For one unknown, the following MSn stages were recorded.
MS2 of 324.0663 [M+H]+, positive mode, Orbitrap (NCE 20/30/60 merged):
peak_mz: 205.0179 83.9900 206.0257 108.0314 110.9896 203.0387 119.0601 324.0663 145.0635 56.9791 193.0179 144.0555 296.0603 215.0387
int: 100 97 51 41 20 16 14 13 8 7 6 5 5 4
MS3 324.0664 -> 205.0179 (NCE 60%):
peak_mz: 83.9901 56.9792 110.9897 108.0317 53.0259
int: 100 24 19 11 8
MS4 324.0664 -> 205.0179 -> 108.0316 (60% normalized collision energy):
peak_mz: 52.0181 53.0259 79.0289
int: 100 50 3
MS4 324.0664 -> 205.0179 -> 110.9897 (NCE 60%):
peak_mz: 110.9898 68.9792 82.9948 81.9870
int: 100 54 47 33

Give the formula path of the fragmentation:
C14H10N7OS+ -(C6H5N3)-> C8H5N4OS+
Assigned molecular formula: C14H9N7OS. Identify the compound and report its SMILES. c1coc(-c2nn3c(Cn4nnc5ccccc54)nnc3s2)c1.
